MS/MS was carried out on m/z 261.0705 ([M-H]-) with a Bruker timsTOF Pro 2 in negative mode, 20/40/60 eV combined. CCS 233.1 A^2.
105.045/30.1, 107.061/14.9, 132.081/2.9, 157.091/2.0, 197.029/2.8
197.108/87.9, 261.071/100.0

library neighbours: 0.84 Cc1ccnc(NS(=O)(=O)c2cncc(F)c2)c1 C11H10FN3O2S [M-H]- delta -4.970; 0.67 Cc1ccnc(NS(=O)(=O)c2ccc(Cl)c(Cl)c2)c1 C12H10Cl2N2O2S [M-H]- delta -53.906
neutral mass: 262.0776
candidate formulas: C13H14N2O2S (+0.7 ppm), C8H9F3N6O (-4.6 ppm), C5H13ClF2N6O2 (+8.1 ppm), C9H14N2O7 (-8.9 ppm), C13H11FN2O3 (+9.2 ppm); 32 CHNOPSFCl formulas within 10 ppm
formula: C13H14N2O2S
smiles: Cc1ccc(S(=O)(=O)Nc2cc(C)ccn2)cc1
name: 4-methyl-N-(4-methylpyridin-2-yl)benzene-1-sulfonamide
